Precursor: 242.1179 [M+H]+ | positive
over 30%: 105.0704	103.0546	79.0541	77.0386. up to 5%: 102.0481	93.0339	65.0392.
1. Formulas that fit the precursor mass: C6H17FN5O2P (+1.0 ppm), C15H15NO2 (+1.4 ppm), C10H18F3NS (-2.4 ppm), C7H19N3O4S (+4.1 ppm); 14 CHNOPSFCl formulas within 10 ppm
2. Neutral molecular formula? C15H15NO2
3. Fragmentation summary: 105.0704 C8H9+, 103.0546 C8H7+, 93.0339 C6H5O+, 79.0541 C6H7+, 77.0386 C6H5+
4. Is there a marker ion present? 77.0386 = phenyl
5. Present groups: amide, phenol, benzene ring
6. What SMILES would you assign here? Cc1ccc(CNC(=O)c2cccc(O)c2)cc1
7. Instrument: Bruker timsTOF Pro 2
8. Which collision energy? 60 eV
9. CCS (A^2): 159.3
